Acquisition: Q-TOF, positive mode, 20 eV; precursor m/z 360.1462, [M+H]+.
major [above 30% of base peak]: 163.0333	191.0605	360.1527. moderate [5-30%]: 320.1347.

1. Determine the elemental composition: C19H22ClN3O2
2. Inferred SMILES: Cc1ccc(C(=O)N(C)C(c2ccc(Cl)cc2)C2CCOCC2)nn1
